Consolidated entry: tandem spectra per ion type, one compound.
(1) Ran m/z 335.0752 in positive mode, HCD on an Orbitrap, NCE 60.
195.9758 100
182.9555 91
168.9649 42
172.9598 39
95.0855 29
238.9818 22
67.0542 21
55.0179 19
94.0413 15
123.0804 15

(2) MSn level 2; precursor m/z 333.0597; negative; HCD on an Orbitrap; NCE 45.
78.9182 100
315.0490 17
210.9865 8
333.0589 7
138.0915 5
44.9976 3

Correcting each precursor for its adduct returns 334.0679 from 335.0752 as [M+H]+, 334.0670 from 333.0597 as [M-H]-.
Question: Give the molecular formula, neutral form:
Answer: C16H19BrN2O
Question: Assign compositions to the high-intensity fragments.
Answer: from the [M+H]+ precursor, 238.9818 C9H8BrN2O+; 195.9758 C8H7BrN+; 95.0855 C7H11+; 94.0413 C6H6O+; 67.0542 C5H7+
Question: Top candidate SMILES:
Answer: CC(=NNC(=O)C1C2CCCCC21)c1ccc(Br)cc1
